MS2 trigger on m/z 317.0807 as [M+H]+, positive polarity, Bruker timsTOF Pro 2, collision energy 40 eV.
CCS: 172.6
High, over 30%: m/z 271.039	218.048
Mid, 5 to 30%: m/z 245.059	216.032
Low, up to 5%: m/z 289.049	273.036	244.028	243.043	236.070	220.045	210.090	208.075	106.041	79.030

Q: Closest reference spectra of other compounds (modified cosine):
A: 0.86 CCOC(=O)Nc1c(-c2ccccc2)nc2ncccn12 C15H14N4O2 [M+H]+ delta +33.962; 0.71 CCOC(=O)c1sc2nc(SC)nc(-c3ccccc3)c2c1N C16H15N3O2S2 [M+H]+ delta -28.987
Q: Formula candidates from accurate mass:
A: C15H13ClN4O2 (+2.3 ppm), C14H13N4O3P (+2.8 ppm), C13H17FN2O2S2 (+5.9 ppm); 76 CHNOPSFCl formulas within 10 ppm
Q: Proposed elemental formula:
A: C15H13ClN4O2
Q: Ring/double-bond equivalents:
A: 11
Q: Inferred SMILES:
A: CCOC(=O)Nc1c(-c2ccc(Cl)cc2)nc2ncccn12
Q: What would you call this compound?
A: ethyl N-[2-(4-chlorophenyl)imidazo[1,2-a]pyrimidin-3-yl]carbamate
